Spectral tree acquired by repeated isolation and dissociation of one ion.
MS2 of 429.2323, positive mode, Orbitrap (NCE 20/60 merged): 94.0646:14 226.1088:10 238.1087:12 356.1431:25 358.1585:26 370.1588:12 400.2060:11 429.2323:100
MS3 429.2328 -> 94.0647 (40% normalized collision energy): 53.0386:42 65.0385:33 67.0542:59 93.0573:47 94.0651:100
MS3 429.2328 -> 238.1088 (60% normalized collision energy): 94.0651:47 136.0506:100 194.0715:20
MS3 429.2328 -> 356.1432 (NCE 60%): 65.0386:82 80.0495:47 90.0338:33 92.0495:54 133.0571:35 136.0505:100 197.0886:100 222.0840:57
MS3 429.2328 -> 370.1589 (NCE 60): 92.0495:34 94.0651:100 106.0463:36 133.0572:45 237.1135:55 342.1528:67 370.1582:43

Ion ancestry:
C21H27F2N8+ -(C8H15F2N3)-> C13H12N5+
C21H27F2N8+ -(C4H11N)-> C17H16F2N7+
C21H27F2N8+ -(C3H9N)-> C18H18F2N7+
How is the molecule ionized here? [M+H]+
Elemental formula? C21H26F2N8
Proposed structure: N1CCC(c2cc(Nc3cc4c(cn3)cnn4C(C)C)nc(N3CCC(F)(F)C3)n2)C1
